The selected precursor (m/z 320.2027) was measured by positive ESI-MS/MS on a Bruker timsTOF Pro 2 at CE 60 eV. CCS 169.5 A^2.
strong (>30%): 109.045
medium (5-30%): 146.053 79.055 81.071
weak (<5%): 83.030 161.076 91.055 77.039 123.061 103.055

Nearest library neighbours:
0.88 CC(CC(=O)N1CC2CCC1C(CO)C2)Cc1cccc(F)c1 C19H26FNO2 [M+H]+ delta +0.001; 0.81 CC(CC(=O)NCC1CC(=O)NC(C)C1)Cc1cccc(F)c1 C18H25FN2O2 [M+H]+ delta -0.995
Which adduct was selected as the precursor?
[M+H]+
Calculate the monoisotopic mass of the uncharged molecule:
319.1948
Elemental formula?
C19H26FNO2
Peak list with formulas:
146.053 C10H7F+, 109.045 C7H6F+, 81.071 C6H9+
Substructure-indicative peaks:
109.045 = fluorobenzyl
Structural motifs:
amide, benzene ring, aryl fluoride
SMILES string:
C=CCC1(NC(=O)CC(C)Cc2cccc(F)c2)CCOCC1
